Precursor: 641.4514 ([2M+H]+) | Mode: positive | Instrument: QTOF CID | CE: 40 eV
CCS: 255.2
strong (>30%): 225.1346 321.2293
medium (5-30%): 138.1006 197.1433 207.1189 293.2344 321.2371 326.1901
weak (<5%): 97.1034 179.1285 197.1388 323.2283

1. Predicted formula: C17H28N4O2
2. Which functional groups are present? lactam; tertiary amine; piperazine; pyrazole
3. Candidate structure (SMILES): Cn1cc(N2CCN(CCOC3CCCCCC3)CC2=O)cn1
4. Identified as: 4-[2-(cycloheptyloxy)ethyl]-1-(1-methyl-1H-pyrazol-4-yl)piperazin-2-one
